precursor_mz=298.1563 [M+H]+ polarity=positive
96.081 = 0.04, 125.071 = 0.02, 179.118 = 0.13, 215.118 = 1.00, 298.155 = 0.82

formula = C17H19N3O2
fragments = 215.118 C13H15N2O+; 179.118 C10H15N2O+; 96.081 C6H10N+
rdbe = 10
groups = tertiary amine, nitrile, benzene ring, piperidine
smiles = Cc1cc(CN2CCC(Oc3ccc(C#N)cc3)CC2)no1
instrument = Bruker timsTOF Pro 2
collision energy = 20 eV
